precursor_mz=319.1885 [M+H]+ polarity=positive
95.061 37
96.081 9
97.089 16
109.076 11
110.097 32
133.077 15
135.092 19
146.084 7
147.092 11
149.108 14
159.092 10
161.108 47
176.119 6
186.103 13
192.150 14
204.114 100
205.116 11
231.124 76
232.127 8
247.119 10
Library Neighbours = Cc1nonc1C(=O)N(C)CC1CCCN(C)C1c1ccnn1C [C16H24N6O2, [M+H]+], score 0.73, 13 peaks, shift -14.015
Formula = C15H22N6O2
Fragments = 204.114 C11H14N3O+, 161.108 C10H13N2+, 95.061 C5H7N2+
Smiles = C(NC(=O)c1nonc1C)C1CCCN(C)C1c1ccnn1C
Instrument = Bruker timsTOF Pro 2
Collision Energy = 40 eV
Ccs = 176.8
